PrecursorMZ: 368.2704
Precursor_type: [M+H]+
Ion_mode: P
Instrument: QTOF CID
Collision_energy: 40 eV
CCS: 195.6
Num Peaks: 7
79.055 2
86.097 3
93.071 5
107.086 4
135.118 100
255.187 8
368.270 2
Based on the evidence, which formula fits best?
C23H33N3O
If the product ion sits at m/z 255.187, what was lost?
C6H11NO
Report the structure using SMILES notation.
O=C(CNc1ccccc1NC12CC3CC(CC(C3)C1)C2)N1CCCCC1
